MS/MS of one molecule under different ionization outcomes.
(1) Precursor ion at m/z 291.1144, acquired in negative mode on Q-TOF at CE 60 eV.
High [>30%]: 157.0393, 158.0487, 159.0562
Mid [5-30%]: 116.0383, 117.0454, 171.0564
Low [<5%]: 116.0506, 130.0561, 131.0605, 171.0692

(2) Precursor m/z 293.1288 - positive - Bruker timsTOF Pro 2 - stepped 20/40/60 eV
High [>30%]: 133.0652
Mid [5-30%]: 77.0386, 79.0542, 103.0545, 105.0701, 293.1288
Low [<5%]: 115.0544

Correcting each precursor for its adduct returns 292.1217 from 291.1144 as [M-H]-; 292.1215 from 293.1288 as [M+H]+.
Q: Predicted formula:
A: C18H16N2O2
Q: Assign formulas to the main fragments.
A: from the [M-H]- precursor, 159.0562 C9H7N2O-; 158.0487 C9H6N2O-; 157.0393 C9H5N2O-; 117.0454 C7H5N2-; 116.0383 C7H4N2-
Q: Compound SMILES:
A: O=c1[nH]c(CCc2ccc3c(c2)CCO3)nc2ccccc12
